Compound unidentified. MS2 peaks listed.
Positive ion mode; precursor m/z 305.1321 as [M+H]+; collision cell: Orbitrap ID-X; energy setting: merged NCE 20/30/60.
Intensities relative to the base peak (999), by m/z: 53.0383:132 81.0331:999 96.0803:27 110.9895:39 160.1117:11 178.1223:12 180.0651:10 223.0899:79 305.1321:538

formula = C16H20N2O2S
smiles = O=C(NCC1CCN(Cc2ccco2)CC1)c1cccs1
